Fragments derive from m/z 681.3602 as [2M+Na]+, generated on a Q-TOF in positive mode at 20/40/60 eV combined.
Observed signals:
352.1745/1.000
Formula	C17H23N5O2
Fragments	352.1745 C17H23N5NaO2+
